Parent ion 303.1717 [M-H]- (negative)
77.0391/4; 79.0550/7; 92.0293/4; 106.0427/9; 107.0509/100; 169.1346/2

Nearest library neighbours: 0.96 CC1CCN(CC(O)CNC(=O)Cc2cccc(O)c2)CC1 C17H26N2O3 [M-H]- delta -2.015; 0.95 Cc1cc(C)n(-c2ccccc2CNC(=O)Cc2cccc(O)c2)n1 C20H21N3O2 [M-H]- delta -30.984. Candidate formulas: C17H24N2O3 (+0.9 ppm), C12H24F4N2O2 (+5.2 ppm), C10H21FN8O2 (+6.0 ppm); 15 CHNOPSFCl formulas within 10 ppm. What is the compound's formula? C17H24N2O3. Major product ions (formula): 107.0509 C7H7O-, 106.0427 C7H6O-, 79.0550 C6H7-, 77.0391 C6H5-. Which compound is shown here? N-[2-(2-cyclopentylacetamido)ethyl]-2-(3-hydroxyphenyl)acetamide. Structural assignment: O=C(Cc1cccc(O)c1)NCCNC(=O)CC1CCCC1. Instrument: Bruker timsTOF Pro 2. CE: 60 eV. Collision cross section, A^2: 169.7.
